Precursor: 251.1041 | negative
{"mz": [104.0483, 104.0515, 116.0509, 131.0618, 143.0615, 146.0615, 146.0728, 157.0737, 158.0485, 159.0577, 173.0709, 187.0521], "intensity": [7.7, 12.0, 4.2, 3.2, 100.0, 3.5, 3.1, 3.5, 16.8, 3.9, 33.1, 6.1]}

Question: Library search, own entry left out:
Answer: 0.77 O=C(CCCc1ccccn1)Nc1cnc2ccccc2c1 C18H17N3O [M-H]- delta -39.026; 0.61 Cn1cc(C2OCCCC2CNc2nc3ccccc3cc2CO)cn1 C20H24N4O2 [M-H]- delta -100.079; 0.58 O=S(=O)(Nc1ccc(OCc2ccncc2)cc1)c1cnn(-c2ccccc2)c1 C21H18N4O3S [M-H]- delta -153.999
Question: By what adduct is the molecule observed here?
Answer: [M-H]-
Question: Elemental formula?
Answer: C12H16N2O4
Question: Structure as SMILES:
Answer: O=C(O)C(CO)NC(=O)c1cccc(N(C)C)c1
Question: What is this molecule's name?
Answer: (2S)-2-{[3-(dimethylamino)phenyl]formamido}-3-hydroxypropanoic acid
Question: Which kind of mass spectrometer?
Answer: Bruker timsTOF Pro 2
Question: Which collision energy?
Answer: 60 eV
Question: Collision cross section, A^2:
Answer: 164.0
